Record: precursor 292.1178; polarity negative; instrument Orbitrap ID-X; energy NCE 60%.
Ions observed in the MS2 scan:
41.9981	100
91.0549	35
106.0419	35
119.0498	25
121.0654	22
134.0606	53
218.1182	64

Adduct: [M-H]-
Formula: C15H19NO5
Smiles: COc1cc(C)c(C(=O)NCC2CCCO2)cc1C(=O)O
